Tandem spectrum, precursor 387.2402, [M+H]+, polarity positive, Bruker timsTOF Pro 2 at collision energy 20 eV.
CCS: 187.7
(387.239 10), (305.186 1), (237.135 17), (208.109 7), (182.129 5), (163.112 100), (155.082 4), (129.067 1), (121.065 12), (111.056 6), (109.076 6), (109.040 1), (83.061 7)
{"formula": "C21H30N4O3", "fragments": "237.135 C11H17N4O2+; 163.112 C11H15O+; 121.065 C8H9O+", "rdbe": "9", "smiles": "CCCOc1ccc(CNC(=O)N2CCOC(C)(c3cnn(C)c3)C2)c(C)c1", "name": "2-methyl-2-(1-methyl-1H-pyrazol-4-yl)-N-[(2-methyl-4-propoxyphenyl)methyl]morpholine-4-carboxamide"}
